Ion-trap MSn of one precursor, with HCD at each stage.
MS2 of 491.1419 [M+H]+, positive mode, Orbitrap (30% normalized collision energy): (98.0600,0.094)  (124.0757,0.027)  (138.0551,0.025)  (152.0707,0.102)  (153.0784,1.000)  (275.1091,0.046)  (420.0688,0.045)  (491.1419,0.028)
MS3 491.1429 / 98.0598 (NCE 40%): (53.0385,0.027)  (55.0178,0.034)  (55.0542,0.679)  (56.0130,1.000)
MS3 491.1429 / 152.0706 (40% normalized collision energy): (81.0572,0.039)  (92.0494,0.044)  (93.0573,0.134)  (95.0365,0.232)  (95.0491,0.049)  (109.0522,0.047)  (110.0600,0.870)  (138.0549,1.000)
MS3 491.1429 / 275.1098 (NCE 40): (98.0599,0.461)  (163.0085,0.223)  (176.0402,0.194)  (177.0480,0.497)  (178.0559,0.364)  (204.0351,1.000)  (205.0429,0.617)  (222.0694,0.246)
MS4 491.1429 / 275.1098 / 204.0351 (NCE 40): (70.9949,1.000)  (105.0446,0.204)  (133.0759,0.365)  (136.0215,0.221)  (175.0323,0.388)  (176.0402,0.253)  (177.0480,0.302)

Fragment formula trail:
C22H27N4O5S2+, minus C17H19N3O4S2 gives C5H8NO+
C22H27N4O5S2+, minus C14H17N3O3S2 gives C8H10NO2+
{"formula": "C22H26N4O5S2", "class": "Benzenoids > Benzene and substituted derivatives > Sulfanilides", "smiles": "COc1ccc(NS(=O)(=O)c2cc(-c3nc(C)c(C(=O)N4CCCC4)s3)n(C)c2)c(OC)c1"}
